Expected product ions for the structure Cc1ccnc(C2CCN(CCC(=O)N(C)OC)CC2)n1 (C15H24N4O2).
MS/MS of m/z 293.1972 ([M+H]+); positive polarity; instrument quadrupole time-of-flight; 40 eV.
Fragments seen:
96.081 : 4
132.068 : 5
133.076 : 9
147.092 : 100
159.092 : 6
161.107 : 17
162.106 : 6
190.134 : 70
